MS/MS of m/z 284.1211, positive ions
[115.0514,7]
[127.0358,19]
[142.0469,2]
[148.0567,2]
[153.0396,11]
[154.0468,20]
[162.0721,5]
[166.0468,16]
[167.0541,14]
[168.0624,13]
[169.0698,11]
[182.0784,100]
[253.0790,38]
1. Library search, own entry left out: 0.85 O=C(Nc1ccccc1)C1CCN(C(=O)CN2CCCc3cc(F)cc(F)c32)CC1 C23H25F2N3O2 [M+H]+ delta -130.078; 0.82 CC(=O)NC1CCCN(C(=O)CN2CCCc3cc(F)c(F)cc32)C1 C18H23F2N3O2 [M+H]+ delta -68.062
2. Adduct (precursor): [M+H]+
3. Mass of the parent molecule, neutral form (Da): 283.1132
4. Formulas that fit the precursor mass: C13H15F2N3O2 (+2.1 ppm), C12H20ClF2NO2 (-4.4 ppm), C13H18FN3OS (-5.8 ppm); 18 CHNOPSFCl formulas within 10 ppm
5. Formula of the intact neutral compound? C13H15F2N3O2
6. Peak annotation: 253.0790 C12H11F2N2O2+; 182.0784 C10H10F2N+; 166.0468 C9H6F2N+; 154.0468 C8H6F2N+; 127.0358 C7H5F2+
7. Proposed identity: 1-[2-(6,7-difluoro-1,2,3,4-tetrahydroquinolin-1-yl)acetyl]-3-methylurea
8. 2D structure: C(C(=O)NC(=O)NC)N1CCCc2cc(F)c(F)cc21
9. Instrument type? Bruker timsTOF Pro 2
10. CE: 20/40/60 eV combined
11. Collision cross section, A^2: 160.6
